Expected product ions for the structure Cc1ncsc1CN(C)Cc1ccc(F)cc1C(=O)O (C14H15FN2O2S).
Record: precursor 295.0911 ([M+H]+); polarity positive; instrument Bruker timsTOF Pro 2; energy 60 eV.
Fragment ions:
77.039, 3 | 85.011, 55 | 97.045, 7 [C6H6F+] | 109.045, 2 [C7H6F+] | 112.022, 100 [C5H6NS+]
151.020, 2 [C8H4FO2+] | 153.035, 9 [C8H6FO2+]
